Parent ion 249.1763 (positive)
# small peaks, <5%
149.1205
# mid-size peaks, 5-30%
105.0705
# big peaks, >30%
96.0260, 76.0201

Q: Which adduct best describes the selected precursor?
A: [M+H-H2O]+
Q: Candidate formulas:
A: C15H23FN2O (+0.6 ppm), C13H28FO2P (-5.7 ppm), C14H28ClFO (-6.3 ppm), C10H26N4O2S (+7.3 ppm); 9 CHNOPSFCl formulas within 10 ppm
Q: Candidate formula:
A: C15H23FN2O
Q: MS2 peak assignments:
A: 105.0705 C8H9+, 96.0260 C5H3FN+, 76.0201 C5H2N+
Q: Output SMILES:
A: c1ncc(C(C)NCC2(C(O)C(C)C)CC2)cc1F
Q: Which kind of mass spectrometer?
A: Bruker timsTOF Pro 2
Q: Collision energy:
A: 60 eV
Q: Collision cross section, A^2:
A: 156.4
